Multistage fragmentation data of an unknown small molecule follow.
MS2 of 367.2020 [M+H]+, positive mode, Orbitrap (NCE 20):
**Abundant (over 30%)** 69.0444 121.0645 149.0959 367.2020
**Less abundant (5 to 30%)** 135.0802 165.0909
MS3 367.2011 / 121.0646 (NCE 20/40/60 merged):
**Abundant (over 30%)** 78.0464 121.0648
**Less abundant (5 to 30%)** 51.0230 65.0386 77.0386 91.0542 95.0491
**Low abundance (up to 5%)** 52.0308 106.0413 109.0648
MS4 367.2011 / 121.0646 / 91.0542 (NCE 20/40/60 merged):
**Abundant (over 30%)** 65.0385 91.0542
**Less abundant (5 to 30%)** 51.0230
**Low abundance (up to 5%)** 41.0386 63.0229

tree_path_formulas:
C22H27N2O3+, minus C14H18N2O2 gives C8H9O+, minus CH2O gives C7H7+
FORMULA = C22H26N2O3
SMILES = COc1ccc(CCCOC(Cn2ccnc2)c2ccc(OC)cc2)cc1
